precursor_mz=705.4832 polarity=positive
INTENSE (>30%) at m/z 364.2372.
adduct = [2M+Na]+
formula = C21H31N3O
precursor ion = C42H62N6NaO2+
instrument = Bruker timsTOF Pro 2
collision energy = 40 eV
ccs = 255.6
